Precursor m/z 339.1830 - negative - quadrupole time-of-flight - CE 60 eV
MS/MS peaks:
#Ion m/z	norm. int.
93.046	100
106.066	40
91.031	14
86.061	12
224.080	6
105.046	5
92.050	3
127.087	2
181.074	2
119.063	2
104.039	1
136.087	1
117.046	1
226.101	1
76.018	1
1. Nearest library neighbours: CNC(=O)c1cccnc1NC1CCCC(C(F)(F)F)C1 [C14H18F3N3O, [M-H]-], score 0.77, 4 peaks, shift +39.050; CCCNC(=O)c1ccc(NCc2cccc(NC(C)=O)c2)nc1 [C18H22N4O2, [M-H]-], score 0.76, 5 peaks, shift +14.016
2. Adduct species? [M-H]-
3. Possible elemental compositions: C19H24N4O2 (+1.0 ppm), C14H27F3N4S (-1.7 ppm), C12H29FN6S2 (+6.9 ppm); 38 CHNOPSFCl formulas within 10 ppm
4. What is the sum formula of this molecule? C19H24N4O2
5. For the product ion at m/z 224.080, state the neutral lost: C6H13NO
6. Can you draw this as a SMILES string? Cc1ccc(NC(=O)c2ccc(NCCNC(=O)C(C)C)nc2)cc1
